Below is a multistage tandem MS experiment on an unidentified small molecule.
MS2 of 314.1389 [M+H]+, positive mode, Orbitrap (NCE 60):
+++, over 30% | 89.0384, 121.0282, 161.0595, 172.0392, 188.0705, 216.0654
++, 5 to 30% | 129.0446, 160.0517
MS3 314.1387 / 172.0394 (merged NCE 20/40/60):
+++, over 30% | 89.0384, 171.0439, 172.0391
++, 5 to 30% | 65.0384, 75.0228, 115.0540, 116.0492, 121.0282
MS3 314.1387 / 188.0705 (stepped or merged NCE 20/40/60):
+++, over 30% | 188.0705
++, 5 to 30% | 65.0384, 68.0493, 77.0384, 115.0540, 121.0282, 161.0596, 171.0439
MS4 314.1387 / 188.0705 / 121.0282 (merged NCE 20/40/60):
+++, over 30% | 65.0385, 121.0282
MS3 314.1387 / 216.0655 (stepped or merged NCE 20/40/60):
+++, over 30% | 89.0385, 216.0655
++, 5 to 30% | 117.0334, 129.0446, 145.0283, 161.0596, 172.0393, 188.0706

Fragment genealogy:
C18H20NO4+, minus C8H14O2 gives C10H6NO2+
C18H20NO4+, minus C7H10O2 gives C11H10NO2+, minus C4H5N gives C7H5O2+
C18H20NO4+, minus C6H10O gives C12H10NO3+
Q: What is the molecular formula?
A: C18H19NO4
Q: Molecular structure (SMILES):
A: C1CCCC2(C1)OCCN2C(=O)c1cc(=O)c2ccccc2o1
Q: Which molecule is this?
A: 2-(1-oxa-4-azaspiro[4.5]dec-4-ylcarbonyl)-4H-chromen-4-one
